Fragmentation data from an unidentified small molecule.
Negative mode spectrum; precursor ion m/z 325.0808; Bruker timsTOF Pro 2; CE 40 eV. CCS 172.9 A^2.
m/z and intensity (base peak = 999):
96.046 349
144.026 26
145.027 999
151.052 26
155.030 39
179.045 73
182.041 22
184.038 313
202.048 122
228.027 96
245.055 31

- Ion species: [M-H]-
- What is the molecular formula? C15H13F3N2O3
- What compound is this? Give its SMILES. FC(F)(F)c1ccc(C(=O)NCC(=O)NCc2ccco2)cc1
